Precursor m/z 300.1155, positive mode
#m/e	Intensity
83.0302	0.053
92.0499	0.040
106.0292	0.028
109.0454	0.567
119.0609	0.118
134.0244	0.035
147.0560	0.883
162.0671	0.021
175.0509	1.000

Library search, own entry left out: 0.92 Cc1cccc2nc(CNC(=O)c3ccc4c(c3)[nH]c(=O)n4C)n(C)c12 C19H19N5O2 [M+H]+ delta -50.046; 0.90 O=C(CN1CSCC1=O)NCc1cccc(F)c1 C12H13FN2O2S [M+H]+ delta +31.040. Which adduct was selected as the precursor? [M+H]+. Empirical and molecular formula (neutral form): C16H14FN3O2. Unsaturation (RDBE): 11. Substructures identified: amide; benzene ring; furan; pyrazole; aryl fluoride. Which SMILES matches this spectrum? Cn1cc(C(=O)NCc2cccc(F)c2)c(-c2ccoc2)n1. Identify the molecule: N-[(3-fluorophenyl)methyl]-3-(furan-3-yl)-1-methyl-1H-pyrazole-4-carboxamide. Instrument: Bruker timsTOF Pro 2. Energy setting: 40 eV. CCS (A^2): 169.3.
